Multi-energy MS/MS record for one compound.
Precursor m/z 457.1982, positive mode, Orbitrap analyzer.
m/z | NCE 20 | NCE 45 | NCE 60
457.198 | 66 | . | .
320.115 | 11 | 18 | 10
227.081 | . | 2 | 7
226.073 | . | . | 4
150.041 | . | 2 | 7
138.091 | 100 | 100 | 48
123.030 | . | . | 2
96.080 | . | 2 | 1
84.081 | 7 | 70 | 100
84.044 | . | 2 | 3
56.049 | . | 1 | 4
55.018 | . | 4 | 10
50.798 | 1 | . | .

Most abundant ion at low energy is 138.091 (C8H12NO+); at high energy it is 84.081 (C5H10N+).
Adduct: [M+H]+
Fragments: 320.115 C17H14N5O2+; 138.091 C8H12NO+; 84.081 C5H10N+; 55.018 C3H3O+
Formula: C25H24N6O3
Smiles: C=CC(=O)N1CCCC(n2c(=O)n(-c3ccc(Oc4ccccc4)cc3)c3c(N)ncnc32)C1
